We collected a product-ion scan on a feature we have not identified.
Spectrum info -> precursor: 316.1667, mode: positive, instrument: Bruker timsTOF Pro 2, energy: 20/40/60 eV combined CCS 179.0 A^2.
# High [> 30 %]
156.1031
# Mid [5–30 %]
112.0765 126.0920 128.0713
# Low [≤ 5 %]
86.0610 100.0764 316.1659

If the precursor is [M+H]+, then M = 316.1667 - 1.0073 = 315.1594 Da.
Formula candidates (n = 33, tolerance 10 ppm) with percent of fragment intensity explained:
C14H22FN3O4 0.0 ppm, 100%
C15H26NO4P -1.7 ppm, 100%
C16H26ClNO3 -2.2 ppm, 100%
C17H21N3O3 +3.6 ppm, 100%
C11H22N7O2P +6.9 ppm, 100%
Fragment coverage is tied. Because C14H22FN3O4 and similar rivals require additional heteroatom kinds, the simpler C17H21N3O3 is chosen (+3.6 ppm; RDBE 9).
MS2 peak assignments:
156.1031 C8H14NO2+, loss of C9H8N2O
128.0713 C6H10NO2+, loss of C11H12N2O
126.0920 C7H12NO+, loss of C10H10N2O2
112.0765 C6H10NO+, loss of C11H12N2O2
Fragment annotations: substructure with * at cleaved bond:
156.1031 *CN1CCOC2COCCC21
The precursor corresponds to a C17H21N3O3 species with structure Cc1ccc(-c2noc(CN3CCOC4COCCC43)n2)cc1.
